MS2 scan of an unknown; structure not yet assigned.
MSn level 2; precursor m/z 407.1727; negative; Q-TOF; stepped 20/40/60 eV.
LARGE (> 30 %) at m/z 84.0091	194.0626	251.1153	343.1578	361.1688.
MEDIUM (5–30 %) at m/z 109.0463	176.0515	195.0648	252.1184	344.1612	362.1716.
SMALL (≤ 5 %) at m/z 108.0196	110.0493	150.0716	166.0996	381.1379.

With [M+HCOO]- as the ion type, we get M = 407.1727 - 44.9982 = 362.1745.
formula_candidates=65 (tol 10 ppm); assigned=C18H23FN4O3; error=-2.5 ppm; rdbe=9
Top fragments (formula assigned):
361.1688 C18H22FN4O3-, loss of formic acid from the adduct (CH2O2)
343.1578 C18H20FN4O2-, loss of CH4O3
251.1153 C11H15N4O3-, loss of C8H9FO2
194.0626 C10H9FNO2-, loss of C9H15N3O3
84.0091 C3H2NO2-, loss of C16H22FN3O3
Cleaved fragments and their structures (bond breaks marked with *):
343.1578 *C(CNC(=O)Nc1cnn(CC2CCCO2)c1)Cc1cccc(F)c1
251.1153 *C(O)CNC(=O)Nc1cnn(CC2CCCO2)c1
194.0626 *C(=O)NCC(O)Cc1cccc(F)c1
84.0091 *C(=O)NCC(*)O
Correct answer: O=C(NCC(O)Cc1cccc(F)c1)Nc1cnn(CC2CCCO2)c1 with formula C18H23FN4O3
